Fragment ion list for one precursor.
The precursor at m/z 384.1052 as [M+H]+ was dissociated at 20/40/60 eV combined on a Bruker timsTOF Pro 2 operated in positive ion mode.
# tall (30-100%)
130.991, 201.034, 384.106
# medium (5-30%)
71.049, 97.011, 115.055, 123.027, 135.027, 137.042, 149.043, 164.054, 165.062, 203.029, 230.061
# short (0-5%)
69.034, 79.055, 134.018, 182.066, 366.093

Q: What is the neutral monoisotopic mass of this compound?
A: 383.0973
Q: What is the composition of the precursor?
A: C16H22N3O4S2+
Q: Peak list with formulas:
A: 149.043 C9H9S+, 130.991 C3H3N2O2S+, 97.011 C5H5S+
Q: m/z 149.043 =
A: C9H9S+
Q: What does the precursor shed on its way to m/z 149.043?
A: C7H13N3O4S
Q: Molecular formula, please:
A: C16H21N3O4S2
Q: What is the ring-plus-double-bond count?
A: 8
Q: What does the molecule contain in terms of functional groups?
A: alcohol, sulfonamide, pyrrolidine, thiophene, pyrazole
Q: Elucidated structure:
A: O=S(=O)(c1cnn(C2CCOC2)c1)N1CC(CO)C(c2ccsc2)C1
